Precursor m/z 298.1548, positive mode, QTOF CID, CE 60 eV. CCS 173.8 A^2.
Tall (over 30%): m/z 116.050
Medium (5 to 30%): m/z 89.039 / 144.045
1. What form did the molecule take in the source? [M+H]+
2. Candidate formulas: C17H19N3O2 (-0.7 ppm), C9H23N5O4S (+1.5 ppm), C10H24N3O5P (+7.3 ppm), C15H18F3N3 (+7.5 ppm); 22 CHNOPSFCl formulas within 10 ppm
3. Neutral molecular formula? C17H19N3O2
4. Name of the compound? N-{6-oxo-5-azaspiro[3.5]nonan-9-yl}-1H-indole-6-carboxamide
5. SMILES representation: O=C1CCC(NC(=O)c2ccc3cc[nH]c3c2)C2(CCC2)N1
